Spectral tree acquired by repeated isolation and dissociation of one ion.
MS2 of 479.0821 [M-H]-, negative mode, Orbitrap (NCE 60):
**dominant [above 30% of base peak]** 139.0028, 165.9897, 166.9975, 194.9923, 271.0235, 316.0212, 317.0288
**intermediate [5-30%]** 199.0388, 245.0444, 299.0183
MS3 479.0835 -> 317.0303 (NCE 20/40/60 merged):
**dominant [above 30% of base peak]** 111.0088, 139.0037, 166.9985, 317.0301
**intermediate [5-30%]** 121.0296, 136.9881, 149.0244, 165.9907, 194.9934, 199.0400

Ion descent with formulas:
C21H19O13- -(C6H10O5)-> C15H9O8-
FORMULA: C21H20O13
SMILES: Oc1cc(O)c(OC2OC(CO)C(O)C(O)C2O)c2oc(-c3ccc(O)c(O)c3)c(O)c(=O)c12
NAME: Gossypin
